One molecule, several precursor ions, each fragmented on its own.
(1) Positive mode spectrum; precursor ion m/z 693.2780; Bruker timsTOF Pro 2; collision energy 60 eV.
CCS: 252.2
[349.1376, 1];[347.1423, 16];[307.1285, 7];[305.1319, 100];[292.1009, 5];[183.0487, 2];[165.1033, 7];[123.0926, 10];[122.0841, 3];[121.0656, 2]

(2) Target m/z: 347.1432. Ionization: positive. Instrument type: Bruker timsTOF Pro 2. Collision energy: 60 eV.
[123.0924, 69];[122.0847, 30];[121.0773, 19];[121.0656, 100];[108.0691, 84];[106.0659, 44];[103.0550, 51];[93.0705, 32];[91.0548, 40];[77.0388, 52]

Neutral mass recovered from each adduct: 346.1354 from 693.2780 as [2M+H]+, 346.1359 from 347.1432 as [M+H]+.
{"formula": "C18H22N2O3S", "fragments": "from the [M+H]+ precursor, 123.0924 C7H11N2+; 106.0659 C7H8N+; 103.0550 C8H7+; 91.0548 C7H7+; 77.0388 C6H5+", "smiles": "c1cc(C(C)Nc2cccc(N(C)C(C)=O)c2)ccc1S(C)(=O)=O"}
